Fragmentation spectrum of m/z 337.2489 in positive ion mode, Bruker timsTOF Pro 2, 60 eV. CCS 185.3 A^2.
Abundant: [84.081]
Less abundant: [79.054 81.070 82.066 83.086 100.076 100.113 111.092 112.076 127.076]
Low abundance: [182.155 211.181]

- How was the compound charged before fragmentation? [M+H]+
- What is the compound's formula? C19H32N2O3
- Structure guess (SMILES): C1CCCCC1NC(=O)C1CCCN(C(=O)C2CCOC(C)C2)C1
- Library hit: N-cyclohexyl-1-(2-methyloxane-4-carbonyl)piperidine-3-carboxamide
